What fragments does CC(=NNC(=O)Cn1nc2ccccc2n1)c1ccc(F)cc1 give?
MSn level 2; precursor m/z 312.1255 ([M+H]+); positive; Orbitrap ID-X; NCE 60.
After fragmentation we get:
Large	136.0555 / 109.0446
Medium	193.0769 / 165.0820 / 160.0503 / 151.0663 / 148.0554 / 137.0634 / 123.0350 / 122.0399 / 121.0446 / 120.0554 / 113.0395 / 110.0398 / 57.0446
Small	132.0555 / 124.0554 / 111.0476 / 83.0289 / 42.0338
